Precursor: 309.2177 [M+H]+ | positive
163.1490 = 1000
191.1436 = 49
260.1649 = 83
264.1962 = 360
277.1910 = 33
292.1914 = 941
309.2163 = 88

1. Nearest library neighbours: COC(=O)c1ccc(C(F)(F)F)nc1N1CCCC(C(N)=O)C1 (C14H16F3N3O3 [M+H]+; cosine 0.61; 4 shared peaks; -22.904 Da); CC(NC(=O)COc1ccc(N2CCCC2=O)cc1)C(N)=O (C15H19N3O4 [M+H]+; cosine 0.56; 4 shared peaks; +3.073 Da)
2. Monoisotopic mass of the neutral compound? 308.2100
3. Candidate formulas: C10H28N8OS (-0.8 ppm), C17H28N2O3 (+1.4 ppm), C16H33ClO3 (-4.5 ppm); 14 CHNOPSFCl formulas within 10 ppm
4. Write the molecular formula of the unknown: C17H28N2O3
5. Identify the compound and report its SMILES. COCC(NC(=O)C12CC3CC(C)(CC(C)(C3)C1)C2)C(N)=O
6. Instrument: Bruker timsTOF Pro 2
7. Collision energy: 20 eV
8. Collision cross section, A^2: 176.3
